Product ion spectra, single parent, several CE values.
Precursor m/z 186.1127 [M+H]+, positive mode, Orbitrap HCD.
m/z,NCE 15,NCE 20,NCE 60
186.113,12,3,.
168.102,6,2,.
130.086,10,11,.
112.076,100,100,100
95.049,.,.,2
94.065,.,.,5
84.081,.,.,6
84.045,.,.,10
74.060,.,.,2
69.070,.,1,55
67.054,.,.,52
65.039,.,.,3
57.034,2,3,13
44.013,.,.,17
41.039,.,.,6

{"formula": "C9H15NO3", "smiles": "CCC(=O)NC1CCC(C(=O)O)C1"}
